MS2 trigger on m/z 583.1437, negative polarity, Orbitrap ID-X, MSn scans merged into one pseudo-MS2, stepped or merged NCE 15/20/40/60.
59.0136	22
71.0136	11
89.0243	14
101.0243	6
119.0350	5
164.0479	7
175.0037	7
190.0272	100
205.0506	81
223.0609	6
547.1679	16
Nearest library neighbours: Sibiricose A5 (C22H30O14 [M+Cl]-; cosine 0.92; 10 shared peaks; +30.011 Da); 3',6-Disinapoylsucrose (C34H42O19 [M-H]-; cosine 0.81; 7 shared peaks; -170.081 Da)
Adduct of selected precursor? [M+Cl]-
So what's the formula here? C23H32O15
Product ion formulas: 547.1679 C23H31O15-; 205.0506 C11H9O4-; 190.0272 C10H6O4-; 164.0479 C9H8O3-; 101.0243 C4H5O3-; 89.0243 C3H5O3-; 71.0136 C3H3O2-; 59.0136 C2H3O2-
What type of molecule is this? Hydroxycinnamic acids and derivatives
What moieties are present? ester; phenol; alcohol; methoxy; glycoside; benzene ring
Library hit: Sibiricose A6
Enter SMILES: COc1cc(C=CC(=O)OC2C(O)C(CO)OC2(CO)OC2OC(CO)C(O)C(O)C2O)cc(OC)c1O
Q: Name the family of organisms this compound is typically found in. Polygalaceae
